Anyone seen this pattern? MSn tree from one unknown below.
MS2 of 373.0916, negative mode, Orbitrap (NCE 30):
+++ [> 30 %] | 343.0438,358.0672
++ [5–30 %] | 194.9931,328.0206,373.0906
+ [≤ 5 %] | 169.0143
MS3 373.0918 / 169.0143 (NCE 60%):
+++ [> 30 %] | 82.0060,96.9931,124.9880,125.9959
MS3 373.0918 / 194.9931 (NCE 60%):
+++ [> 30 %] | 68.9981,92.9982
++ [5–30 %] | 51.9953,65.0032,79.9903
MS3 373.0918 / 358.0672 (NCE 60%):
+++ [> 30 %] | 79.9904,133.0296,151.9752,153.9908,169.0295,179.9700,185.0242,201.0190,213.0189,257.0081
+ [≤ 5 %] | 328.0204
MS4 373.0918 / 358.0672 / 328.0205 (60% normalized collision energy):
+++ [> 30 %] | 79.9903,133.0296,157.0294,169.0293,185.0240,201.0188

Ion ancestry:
C19H17O8-, minus CH3 gives C18H14O8-, minus C2H6 gives C16H8O8-
Which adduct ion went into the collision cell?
[M-H]-
What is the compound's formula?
C19H18O8
Biosynthesis-based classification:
Shikimates and Phenylpropanoids > Flavonoids > Flavones
Give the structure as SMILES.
COc1cccc(O)c1-c1cc(=O)c2c(O)c(OC)c(OC)c(OC)c2o1
What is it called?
Skullcapflavone II
